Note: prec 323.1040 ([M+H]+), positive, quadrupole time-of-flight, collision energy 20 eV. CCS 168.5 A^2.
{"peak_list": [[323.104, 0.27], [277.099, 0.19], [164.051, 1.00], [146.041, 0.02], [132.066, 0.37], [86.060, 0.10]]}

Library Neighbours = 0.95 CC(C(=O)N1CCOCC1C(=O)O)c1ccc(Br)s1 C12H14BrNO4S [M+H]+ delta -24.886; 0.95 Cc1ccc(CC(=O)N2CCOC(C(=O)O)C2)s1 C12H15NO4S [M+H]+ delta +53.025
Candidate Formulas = C15H15FN2O5 (+0.7 ppm), C18H15ClN4 (-5.6 ppm), C10H21F3N2O2S2 (-9.1 ppm); 71 CHNOPSFCl formulas within 10 ppm
Formula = C15H15FN2O5
Fragments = 277.099 C14H14FN2O3+, 164.051 C9H7FNO+, 132.066 C5H10NO3+, 86.060 C4H8NO+
Smiles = O=C1CC(C(=O)N2CCOC(C(=O)O)C2)c2ccc(F)cc2N1
Name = 4-(7-fluoro-2-oxo-1,2,3,4-tetrahydroquinoline-4-carbonyl)morpholine-2-carboxylic acid
